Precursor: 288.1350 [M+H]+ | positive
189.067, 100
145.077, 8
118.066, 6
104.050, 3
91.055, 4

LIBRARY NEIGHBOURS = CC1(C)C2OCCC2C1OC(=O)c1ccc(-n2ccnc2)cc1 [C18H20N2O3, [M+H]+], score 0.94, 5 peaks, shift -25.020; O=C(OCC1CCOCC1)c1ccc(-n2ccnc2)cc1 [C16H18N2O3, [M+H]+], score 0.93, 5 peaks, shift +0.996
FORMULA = C15H17N3O3
GROUPS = ester, amide, benzene ring, imidazole
SMILES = CC(=O)NCC(C)OC(=O)c1ccc(-n2ccnc2)cc1
INSTRUMENT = Bruker timsTOF Pro 2
COLLISION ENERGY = 40 eV
CCS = 176.3
